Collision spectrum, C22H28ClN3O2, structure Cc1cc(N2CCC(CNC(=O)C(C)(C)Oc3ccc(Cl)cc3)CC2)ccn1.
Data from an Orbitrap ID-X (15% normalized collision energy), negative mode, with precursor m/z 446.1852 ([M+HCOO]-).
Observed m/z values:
44.998 (100), 61.988 (2), 314.142 (77, C18H21ClN3-), 400.179 (76, C22H27ClN3O2-)
